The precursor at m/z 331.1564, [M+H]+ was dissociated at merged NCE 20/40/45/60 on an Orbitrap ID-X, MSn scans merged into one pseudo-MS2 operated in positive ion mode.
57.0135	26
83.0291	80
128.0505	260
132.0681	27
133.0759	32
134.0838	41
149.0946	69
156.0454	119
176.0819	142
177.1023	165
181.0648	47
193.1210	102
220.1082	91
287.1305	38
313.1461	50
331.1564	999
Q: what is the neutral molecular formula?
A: C17H19FN4O2
Q: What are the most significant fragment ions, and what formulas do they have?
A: 220.1082 C11H14N3O2+; 193.1210 C10H15N3O+; 177.1023 C10H13N2O+; 176.0819 C9H10N3O+; 149.0946 C8H11N3+
Q: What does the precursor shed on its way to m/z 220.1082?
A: C6H6FN
Q: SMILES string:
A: Cc1cc(F)cnc1C(=O)NCc1ccnc(N2CCOCC2)c1
